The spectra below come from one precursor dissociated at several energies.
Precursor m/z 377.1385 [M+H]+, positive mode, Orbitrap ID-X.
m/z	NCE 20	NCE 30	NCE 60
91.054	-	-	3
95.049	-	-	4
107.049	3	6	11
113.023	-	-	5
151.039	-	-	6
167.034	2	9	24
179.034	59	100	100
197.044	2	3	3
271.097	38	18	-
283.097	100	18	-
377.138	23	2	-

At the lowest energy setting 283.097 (C17H15O4+) is the base peak; at the highest, 179.034 (C9H7O4+) is.
1. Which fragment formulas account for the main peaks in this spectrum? 283.097 C17H15O4+; 271.097 C16H15O4+; 179.034 C9H7O4+; 167.034 C8H7O4+; 107.049 C7H7O+
2. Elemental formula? C23H20O5
3. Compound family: Linear diarylheptanoids
4. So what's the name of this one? 2',4'-dihydroxy-3'-(2-hydroxy benzyl)-6'-methoxy chalcone
5. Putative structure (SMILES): COc1cc(O)c(Cc2ccccc2O)c(O)c1C(=O)C=Cc1ccccc1
